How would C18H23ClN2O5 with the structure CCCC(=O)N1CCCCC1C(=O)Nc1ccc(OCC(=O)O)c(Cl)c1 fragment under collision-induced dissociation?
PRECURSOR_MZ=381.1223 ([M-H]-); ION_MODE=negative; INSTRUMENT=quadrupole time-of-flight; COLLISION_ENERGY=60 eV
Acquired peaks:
Ion m/z: 89.002 132.009 140.998 159.033 167.986 253.074
intensity: 3 15 8 2 100 2
Ion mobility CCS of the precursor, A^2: 196.0
